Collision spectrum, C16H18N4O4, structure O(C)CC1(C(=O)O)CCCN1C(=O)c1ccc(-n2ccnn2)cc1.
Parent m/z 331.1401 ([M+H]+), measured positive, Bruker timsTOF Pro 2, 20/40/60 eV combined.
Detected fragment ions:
75.0235 (8) [C6H3+]  89.0393 (32) [C7H5+]  104.0264 (20)  114.0920 (26) [C6H12NO+]  116.0504 (41) [C8H6N+]  144.0456 (100) [C9H6NO+]
172.0516 (26) [C9H6N3O+]  227.1300 (5) [C13H15N4+]  231.0903 (9)  255.1247 (7) [C14H15N4O+]  271.1085 (37)  285.1357 (13) [C15H17N4O2+]
287.1504 (8) [C15H19N4O2+]  299.1145 (10) [C15H15N4O3+]  331.1411 (29) [C16H19N4O4+]
